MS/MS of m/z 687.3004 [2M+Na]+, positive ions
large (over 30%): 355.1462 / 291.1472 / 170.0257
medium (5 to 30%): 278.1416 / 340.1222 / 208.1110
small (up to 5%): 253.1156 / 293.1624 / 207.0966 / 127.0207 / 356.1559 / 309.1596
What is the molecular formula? C18H24N2O2S. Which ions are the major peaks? 291.1472 C17H20N2NaO+, 170.0257 C5H9NNaO2S+. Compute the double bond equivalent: 8. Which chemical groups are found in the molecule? urea; benzene ring; pyrrolidine. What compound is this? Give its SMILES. CC(CS(C)=O)NC(=O)N1C2C=C(c3ccccc3)CC1CC2. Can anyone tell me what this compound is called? N-(1-methanesulfinylpropan-2-yl)-3-phenyl-8-azabicyclo[3.2.1]oct-2-ene-8-carboxamide. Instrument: Bruker timsTOF Pro 2. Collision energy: 60 eV. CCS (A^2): 255.8.
